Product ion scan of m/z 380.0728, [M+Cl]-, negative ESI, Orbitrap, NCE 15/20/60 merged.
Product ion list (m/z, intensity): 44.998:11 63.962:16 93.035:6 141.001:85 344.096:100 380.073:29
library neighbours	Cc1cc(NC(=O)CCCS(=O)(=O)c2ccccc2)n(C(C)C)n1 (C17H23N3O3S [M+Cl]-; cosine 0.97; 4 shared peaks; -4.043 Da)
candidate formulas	C18H19NO4S (-0.2 ppm), C15H20FNO5S (-3.5 ppm), C9H18F3N7S2 (+4.9 ppm); 39 CHNOPSFCl formulas within 5 ppm
formula	C18H19NO4S
smiles	CC(=O)c1cccc(NC(=O)CCCS(=O)(=O)c2ccccc2)c1
